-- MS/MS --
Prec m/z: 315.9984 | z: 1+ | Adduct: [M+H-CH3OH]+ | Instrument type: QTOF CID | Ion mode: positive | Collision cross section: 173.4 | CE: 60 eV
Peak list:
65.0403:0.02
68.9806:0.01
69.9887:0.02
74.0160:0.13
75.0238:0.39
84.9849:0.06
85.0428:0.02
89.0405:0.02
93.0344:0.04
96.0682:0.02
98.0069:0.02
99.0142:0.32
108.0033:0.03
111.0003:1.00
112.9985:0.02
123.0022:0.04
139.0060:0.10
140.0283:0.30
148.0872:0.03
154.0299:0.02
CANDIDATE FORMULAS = C12H14ClN3O3S2 (+2.4 ppm), C10H11ClFN7S2 (-4.8 ppm), C15H4F3N3O4 (+5.6 ppm), C8H14Cl2F3NO6 (+6.7 ppm), C10H13F3NO5PS (-8.9 ppm); 123 CHNOPSFCl formulas within 10 ppm
FORMULA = C12H14ClN3O3S2
RDBE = 7
GROUPS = methoxy, sulfonamide, benzene ring, aryl chloride
SMILES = COC(C)(C)c1nsc(NS(=O)(=O)c2ccccc2Cl)n1
NAME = 2-chloro-N-[3-(2-methoxypropan-2-yl)-1,2,4-thiadiazol-5-yl]benzene-1-sulfonamide
